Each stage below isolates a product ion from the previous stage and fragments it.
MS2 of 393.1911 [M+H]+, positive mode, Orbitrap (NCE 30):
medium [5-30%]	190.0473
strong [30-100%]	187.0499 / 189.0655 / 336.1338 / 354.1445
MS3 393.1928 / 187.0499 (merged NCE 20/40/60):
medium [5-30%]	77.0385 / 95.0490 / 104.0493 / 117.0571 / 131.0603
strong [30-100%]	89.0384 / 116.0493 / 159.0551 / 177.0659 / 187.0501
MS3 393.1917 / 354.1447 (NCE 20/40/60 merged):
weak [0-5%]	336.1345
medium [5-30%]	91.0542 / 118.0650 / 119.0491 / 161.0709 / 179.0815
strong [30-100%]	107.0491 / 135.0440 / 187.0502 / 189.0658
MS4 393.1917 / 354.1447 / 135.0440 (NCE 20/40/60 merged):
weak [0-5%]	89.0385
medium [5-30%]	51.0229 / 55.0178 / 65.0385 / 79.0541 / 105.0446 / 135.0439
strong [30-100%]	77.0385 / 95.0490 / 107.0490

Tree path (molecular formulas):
C22H25N4O3+, minus C12H18N2O gives C10H7N2O2+
formula: C22H24N4O3
smiles: CN(Cc1ccc(C(=O)NC2CC2)cc1)C(=O)c1cccc(N2CCNC2=O)c1
